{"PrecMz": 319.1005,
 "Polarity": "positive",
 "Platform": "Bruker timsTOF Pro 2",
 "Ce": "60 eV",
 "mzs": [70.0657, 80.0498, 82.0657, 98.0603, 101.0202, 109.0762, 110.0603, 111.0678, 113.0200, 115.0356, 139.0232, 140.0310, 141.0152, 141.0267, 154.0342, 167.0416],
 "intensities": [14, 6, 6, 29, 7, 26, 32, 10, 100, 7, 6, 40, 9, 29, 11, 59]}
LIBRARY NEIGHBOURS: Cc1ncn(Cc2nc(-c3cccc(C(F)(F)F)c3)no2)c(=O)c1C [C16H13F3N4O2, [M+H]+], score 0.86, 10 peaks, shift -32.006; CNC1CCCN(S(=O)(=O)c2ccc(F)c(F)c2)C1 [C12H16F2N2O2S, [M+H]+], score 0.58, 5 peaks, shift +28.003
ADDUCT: [M+H]+
CANDIDATE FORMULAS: C15H12F2N4O2 (+1.2 ppm), C10H12F6N4O (+5.3 ppm), C13H18O9 (-5.8 ppm), C11H18ClF3N2O3 (-8.1 ppm), C14H20Cl2N2O2 (+9.6 ppm); 69 CHNOPSFCl formulas within 10 ppm
FORMULA: C15H12F2N4O2
SMILES: Cc1ncn(Cc2nc(-c3ccc(F)c(F)c3)no2)c(=O)c1C
